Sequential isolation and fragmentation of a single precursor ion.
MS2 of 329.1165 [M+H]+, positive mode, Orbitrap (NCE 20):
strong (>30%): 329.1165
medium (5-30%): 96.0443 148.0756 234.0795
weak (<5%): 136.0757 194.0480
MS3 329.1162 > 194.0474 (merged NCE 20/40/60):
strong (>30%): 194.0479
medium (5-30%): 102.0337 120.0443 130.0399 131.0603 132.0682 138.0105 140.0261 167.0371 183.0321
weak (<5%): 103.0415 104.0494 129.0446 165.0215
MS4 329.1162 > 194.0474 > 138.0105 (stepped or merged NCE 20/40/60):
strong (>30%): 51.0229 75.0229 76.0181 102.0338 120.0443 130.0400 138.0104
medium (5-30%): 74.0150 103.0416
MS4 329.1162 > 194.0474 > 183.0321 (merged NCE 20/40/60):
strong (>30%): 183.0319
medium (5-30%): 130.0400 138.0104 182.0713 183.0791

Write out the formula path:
C17H18ClN4O+ -(C8H9NO)-> C9H9ClN3+ -(C2H4N2)-> C7H5ClN+
FORMULA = C17H17ClN4O
SMILES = Cc1nc(N2CC(COc3cccnc3)C2)c(C#N)c(C)c1Cl
